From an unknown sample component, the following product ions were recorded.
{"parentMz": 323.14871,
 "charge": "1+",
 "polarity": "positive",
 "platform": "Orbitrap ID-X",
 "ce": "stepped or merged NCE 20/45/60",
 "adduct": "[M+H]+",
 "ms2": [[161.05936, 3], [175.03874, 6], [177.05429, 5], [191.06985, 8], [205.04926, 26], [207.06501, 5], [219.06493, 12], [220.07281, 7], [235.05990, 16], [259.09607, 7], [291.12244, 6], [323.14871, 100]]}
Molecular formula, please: C17H22O6
What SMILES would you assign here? COc1cc2oc(=O)ccc2c(OC)c1CC(O)C(C)(C)OC
Known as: 6-[(2S)-2-hydroxy-3-methoxy-3-methylbutyl]-5,7-dimethoxychromen-2-one
Taxa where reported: Toddalia asiatica
